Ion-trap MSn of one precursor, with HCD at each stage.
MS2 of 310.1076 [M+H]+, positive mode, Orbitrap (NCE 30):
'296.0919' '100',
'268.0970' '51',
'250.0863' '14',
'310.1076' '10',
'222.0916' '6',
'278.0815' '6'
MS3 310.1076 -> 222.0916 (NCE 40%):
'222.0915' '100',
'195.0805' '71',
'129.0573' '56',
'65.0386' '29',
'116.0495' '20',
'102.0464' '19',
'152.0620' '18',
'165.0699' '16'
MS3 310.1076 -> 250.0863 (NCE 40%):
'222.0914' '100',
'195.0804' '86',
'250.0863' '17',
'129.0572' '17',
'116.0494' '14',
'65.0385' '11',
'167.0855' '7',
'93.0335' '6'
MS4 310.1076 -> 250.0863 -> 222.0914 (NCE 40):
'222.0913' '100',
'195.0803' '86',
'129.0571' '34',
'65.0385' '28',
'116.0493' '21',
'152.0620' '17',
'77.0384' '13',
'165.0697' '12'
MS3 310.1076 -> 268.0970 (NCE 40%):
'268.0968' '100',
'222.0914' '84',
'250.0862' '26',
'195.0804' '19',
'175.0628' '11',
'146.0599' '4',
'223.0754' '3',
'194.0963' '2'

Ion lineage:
C18H16NO4+ -(C3H4O3)-> C15H12NO+
C18H16NO4+ -(C2H4O2)-> C16H12NO2+ -(CO)-> C15H12NO+
C18H16NO4+ -(C2H2O)-> C16H14NO3+
1. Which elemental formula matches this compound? C18H15NO4
2. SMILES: COC(=O)c1nc(C)c2cc(Oc3ccccc3)ccc2c1O
